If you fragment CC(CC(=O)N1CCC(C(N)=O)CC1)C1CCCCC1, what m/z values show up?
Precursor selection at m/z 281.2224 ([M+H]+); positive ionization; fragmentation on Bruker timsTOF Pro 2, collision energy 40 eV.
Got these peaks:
strong (>30%): 112.076
medium (5-30%): 79.055 84.081 93.070 107.086 109.102 129.103 135.118
CCS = 171.9
